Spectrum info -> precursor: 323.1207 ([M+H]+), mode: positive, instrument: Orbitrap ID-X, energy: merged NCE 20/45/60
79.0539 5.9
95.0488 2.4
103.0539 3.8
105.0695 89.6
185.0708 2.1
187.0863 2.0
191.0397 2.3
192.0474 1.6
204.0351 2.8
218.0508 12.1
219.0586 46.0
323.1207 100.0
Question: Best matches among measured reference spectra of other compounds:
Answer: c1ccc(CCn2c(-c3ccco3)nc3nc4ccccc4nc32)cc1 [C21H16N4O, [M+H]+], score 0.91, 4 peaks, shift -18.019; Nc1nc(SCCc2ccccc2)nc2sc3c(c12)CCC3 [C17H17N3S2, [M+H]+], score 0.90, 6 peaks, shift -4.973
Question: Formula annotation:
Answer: C19H18N2OS
Question: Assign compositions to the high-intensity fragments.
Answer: 219.0586 C11H11N2OS+, 218.0508 C11H10N2OS+, 105.0695 C8H9+
Question: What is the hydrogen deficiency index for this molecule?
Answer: 12
Question: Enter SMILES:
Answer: COc1ccc(-c2ccc(SCc3ccccc3C)nn2)cc1
